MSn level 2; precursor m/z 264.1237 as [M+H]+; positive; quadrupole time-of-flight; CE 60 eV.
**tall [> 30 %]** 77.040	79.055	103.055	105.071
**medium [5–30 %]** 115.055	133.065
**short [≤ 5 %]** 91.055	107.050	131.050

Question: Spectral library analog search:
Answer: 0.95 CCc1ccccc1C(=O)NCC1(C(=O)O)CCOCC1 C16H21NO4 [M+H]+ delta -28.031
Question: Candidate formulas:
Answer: C14H17NO4 (+2.5 ppm), C8H18N5O3P (+6.5 ppm), C12H14FN5O (-6.9 ppm); 15 CHNOPSFCl formulas within 10 ppm
Question: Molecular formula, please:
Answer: C14H17NO4
Question: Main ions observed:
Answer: 133.065 C9H9O+, 105.071 C8H9+, 103.055 C8H7+, 79.055 C6H7+, 77.040 C6H5+
Question: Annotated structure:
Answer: CCN(CC(=O)O)C(=O)C1CCOc2ccccc21
